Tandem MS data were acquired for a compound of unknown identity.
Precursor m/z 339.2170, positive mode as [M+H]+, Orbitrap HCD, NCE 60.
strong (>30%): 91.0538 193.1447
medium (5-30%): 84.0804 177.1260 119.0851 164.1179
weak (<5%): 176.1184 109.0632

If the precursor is [M+H]+, then M = 339.2170 - 1.0073 = 338.2097 Da.
formula_candidates=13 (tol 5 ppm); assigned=C20H26N4O; error=-2.8 ppm; rdbe=10
So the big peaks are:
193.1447 C10H17N4+, loss of C10H10O
177.1260 C10H15N3+, loss of C10H12NO
119.0851 C9H11+, loss of C11H16N4O
91.0538 C7H7+, loss of C13H20N4O; benzyl/tropylium
84.0804 C5H10N+, loss of C15H17N3O; tetrahydropyridinium (piperidine type)
Substructure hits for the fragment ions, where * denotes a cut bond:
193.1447 *NCc1nccc(N2CCCCC2)n1
177.1260 *Cc1nccc(N2CCCCC2)n1
119.0851 *C(CC)c1ccccc1
91.0538 *C(*)c1ccccc1
The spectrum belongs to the C20H26N4O compound CCC(C(=O)NCc1nccc(N2CCCCC2)n1)c1ccccc1.
